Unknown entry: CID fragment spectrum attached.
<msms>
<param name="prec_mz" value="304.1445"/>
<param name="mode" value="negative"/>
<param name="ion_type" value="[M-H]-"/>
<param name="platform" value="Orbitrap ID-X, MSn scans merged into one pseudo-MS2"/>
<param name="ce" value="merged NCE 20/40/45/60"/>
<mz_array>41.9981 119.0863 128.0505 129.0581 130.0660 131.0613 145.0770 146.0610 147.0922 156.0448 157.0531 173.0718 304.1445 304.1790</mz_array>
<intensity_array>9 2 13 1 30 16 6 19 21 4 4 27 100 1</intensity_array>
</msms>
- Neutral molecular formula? C19H19N3O
- Structural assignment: Cc1ccc(C=NNC(=O)Cc2c[nH]c3ccccc23)c(C)c1
